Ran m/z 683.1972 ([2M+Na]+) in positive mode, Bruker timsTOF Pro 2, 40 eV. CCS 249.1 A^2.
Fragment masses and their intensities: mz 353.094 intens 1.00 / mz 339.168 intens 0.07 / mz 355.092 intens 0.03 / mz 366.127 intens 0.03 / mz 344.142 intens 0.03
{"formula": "C17H18N2O3S"}
